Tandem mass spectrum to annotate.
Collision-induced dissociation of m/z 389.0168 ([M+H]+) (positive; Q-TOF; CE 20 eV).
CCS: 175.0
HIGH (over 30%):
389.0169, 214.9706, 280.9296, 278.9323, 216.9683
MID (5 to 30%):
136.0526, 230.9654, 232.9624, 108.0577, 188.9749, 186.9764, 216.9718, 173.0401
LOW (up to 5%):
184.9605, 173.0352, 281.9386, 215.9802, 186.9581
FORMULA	C14H17BrN2O4S
SMILES	COc1cc(S(=O)(=O)n2ccnc2C(C)C)c(OC)cc1Br
NAME	1-(4-bromo-2,5-dimethoxybenzenesulfonyl)-2-(propan-2-yl)-1H-imidazole
